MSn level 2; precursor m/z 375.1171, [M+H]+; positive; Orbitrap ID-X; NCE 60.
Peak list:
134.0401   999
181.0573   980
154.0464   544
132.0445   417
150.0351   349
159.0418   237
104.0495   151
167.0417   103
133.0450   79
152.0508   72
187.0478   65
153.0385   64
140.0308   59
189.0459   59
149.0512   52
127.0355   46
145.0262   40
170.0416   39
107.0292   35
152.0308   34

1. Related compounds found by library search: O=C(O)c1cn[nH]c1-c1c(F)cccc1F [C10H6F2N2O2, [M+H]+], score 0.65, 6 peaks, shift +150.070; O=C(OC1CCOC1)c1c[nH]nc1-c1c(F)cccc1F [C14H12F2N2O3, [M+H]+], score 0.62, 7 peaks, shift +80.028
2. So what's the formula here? C17H13F3N6O
3. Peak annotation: 181.0573 C9H7F2N2+, 154.0464 C8H6F2N+, 134.0401 C8H5FN+, 132.0445 C8H6NO+, 104.0495 C7H6N+
4. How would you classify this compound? Organoheterocyclic compounds > Azoles > Tetrazoles
5. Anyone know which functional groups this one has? amide, benzene ring, trifluoromethyl
6. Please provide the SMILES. O=C(Cn1nnc(-c2ccccc2)n1)NN=Cc1ccccc1C(F)(F)F
7. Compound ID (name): 2-(5-phenyl-2H-tetraazol-2-yl)-N'-[2-(trifluoromethyl)benzylidene]acetohydrazide
